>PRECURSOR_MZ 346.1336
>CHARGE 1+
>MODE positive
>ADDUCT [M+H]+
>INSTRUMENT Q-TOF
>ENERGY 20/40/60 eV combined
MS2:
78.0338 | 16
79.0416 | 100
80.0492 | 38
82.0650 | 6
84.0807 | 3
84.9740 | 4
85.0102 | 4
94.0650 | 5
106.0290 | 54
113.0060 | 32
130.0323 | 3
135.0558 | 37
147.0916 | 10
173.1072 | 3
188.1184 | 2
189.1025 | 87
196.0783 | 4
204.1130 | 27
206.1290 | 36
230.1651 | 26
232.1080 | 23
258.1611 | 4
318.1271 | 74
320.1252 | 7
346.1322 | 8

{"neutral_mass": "345.1259", "precursor_ion": "C16H20N5O2S+", "fragments": "232.1080 C12H14N3O2+; 206.1290 C11H16N3O+; 204.1130 C11H14N3O+; 189.1025 C11H13N2O+; 135.0558 C7H7N2O+; 106.0290 C6H4NO+; 80.0492 C5H6N+; 79.0416 C5H5N+", "formula": "C16H19N5O2S", "rdbe": "10", "groups": "amide, pyridine, piperidine", "smiles": "CCc1nnsc1C(=O)NC1CCN(C(=O)c2ccncc2)CC1", "name": "4-ethyl-N-[1-(pyridine-4-carbonyl)piperidin-4-yl]-1,2,3-thiadiazole-5-carboxamide"}
